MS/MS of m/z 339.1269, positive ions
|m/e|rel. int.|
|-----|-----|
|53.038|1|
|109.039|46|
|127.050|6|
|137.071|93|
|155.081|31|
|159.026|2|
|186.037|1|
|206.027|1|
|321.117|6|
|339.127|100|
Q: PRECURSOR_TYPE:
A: [M+H]+
Q: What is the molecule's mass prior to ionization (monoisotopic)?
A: 338.1201
Q: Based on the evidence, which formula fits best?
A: C18H18N4OS
Q: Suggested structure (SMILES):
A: CCn1nc(C(=O)Nc2nc3c(s2)CCc2ccccc2-3)cc1C
Q: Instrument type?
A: Orbitrap ID-X
Q: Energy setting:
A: NCE 20/30/45/60 merged
